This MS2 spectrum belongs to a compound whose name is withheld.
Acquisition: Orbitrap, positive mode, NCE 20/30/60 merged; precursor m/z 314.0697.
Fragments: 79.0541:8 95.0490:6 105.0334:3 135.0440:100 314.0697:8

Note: [M+H]+ assumed; M = 314.0697 - 1.0073 = 313.0624 Da.
Mass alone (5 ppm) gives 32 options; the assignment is C16H12ClN3O2, error +2.0 ppm, RDBE 12.
Fragments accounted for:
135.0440 C8H7O2+, loss of C8H6ClN3; methylenedioxybenzyl or methoxybenzoyl
105.0334 C7H5O+, loss of C9H8ClN3O
95.0490 C6H7O+, loss of C10H6ClN3O
79.0541 C6H7+, loss of C10H6ClN3O2
For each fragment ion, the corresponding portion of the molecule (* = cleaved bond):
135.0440 *Cc1ccc2c(c1)OCO2
The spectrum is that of MBCQ, C16H12ClN3O2, SMILES Clc1ccc2ncnc(NCc3ccc4c(c3)OCO4)c2c1.
Which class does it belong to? Diazanaphthalenes / Benzodiazines
